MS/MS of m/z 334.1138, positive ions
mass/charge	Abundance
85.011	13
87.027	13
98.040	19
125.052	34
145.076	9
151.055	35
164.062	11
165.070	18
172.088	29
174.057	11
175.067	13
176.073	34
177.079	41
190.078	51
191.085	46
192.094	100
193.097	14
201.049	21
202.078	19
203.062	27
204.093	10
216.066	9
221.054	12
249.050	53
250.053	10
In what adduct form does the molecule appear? [M+H]+
Candidate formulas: C15H16FN5OS (+1.7 ppm), C11H25Cl2N3O2S (+6.2 ppm), C10H22F2N3O3PS (-6.7 ppm), C13H26Cl2FNOS (-9.3 ppm); 65 CHNOPSFCl formulas within 10 ppm
Empirical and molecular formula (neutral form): C15H16FN5OS
Structure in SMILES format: C=CCSCC(=O)Nc1cc(-n2nnnc2C2CC2)ccc1F
Instrument: Bruker timsTOF Pro 2
Which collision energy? 40 eV
Collision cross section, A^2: 180.0
